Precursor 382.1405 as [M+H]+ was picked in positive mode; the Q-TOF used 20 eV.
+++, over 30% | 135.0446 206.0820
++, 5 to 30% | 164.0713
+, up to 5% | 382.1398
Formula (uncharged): C20H19N3O5. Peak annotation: 206.0820 C11H12NO3+, 164.0713 C9H10NO2+, 135.0446 C8H7O2+. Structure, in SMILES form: COc1ccccc1C(=O)NCCC(=O)Nc1ccc2c(c1)C(=O)N(C)C2=O.
